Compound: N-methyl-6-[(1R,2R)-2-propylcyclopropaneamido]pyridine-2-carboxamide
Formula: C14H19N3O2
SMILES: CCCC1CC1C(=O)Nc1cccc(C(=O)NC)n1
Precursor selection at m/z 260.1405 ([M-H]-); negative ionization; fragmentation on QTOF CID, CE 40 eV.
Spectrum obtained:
93.046|100 (C5H5N2-); 203.119|23 (C12H15N2O-); 160.064|8 (C9H8N2O-); 91.030|4 (C5H3N2-)
